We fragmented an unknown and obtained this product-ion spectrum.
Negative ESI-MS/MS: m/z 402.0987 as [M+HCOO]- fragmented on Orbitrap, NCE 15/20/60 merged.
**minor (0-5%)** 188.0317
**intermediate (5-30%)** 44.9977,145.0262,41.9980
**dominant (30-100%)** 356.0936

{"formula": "C17H18F3NO2S", "smiles": "c1(C(=O)NCCC(CCO)c2ccsc2)cccc(C(F)(F)F)c1"}
